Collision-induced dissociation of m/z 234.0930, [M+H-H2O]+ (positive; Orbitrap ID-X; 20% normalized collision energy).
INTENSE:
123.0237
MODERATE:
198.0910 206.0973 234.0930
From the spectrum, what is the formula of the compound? C13H14FNO3
Annotated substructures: carboxylic acid; amide; benzene ring; piperidine; aryl fluoride
Molecular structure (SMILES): O=C(O)C1CCCN(C(=O)c2ccc(F)cc2)C1
